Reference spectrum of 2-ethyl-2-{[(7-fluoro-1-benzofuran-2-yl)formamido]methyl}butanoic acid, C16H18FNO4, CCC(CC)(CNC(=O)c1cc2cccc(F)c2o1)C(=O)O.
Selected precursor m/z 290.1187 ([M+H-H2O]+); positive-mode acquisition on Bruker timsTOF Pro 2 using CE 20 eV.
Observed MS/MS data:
Moderate (5-30%):
83.086 [C6H11+]	290.118 [C16H17FNO3+]
Intense (>30%):
163.020 [C9H4FO2+]	180.046 [C9H7FNO2+]	192.046 [C10H7FNO2+]	262.125 [C15H17FNO2+]
CCS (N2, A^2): 166.6
